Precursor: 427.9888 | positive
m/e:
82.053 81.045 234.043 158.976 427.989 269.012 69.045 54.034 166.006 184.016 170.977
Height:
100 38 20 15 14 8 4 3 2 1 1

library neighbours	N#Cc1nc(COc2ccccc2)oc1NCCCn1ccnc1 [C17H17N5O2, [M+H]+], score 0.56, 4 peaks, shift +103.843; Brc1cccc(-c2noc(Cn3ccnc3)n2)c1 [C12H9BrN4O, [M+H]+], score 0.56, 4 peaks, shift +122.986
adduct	[M+H]+
neutral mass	426.9813
formula	C18H13Cl4N3O
fragments	234.043 C11H9ClN3O+, 82.053 C4H6N2+, 81.045 C4H5N2+
class	Benzenoids > Benzene and substituted derivatives > Halobenzenes
name	oxiconazole
smiles	c1(Cl)cc(Cl)ccc1CON=C(Cn1ccnc1)c1ccc(Cl)cc1Cl
instrument	Orbitrap ID-X
collision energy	stepped or merged NCE 20/30/60
